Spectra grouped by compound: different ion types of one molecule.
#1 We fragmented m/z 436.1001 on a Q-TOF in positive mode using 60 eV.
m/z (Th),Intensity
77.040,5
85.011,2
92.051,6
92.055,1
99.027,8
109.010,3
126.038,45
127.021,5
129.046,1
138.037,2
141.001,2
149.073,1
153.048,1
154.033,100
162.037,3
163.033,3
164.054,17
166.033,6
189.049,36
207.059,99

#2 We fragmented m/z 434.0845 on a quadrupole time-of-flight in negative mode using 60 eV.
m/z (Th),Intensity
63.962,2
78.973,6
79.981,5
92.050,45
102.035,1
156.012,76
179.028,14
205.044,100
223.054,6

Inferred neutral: 435.0928 from 436.1001 as [M+H]+; 435.0918 from 434.0845 as [M-H]-
FORMULA	C19H21N3O5S2
FRAGMENTS	from the [M-H]- precursor, 223.054 C10H11N2O2S-; 205.044 C10H9N2OS-; 179.028 C8H7N2OS-; 156.012 C6H6NO2S-; 78.973 HNO2S-
SMILES	Cc1sc2nc(C(C)OC(=O)CCNS(=O)(=O)c3ccccc3)[nH]c(=O)c2c1C
NAME	1-{5,6-dimethyl-4-oxo-3H,4H-thieno[2,3-d]pyrimidin-2-yl}ethyl 3-benzenesulfonamidopropanoate
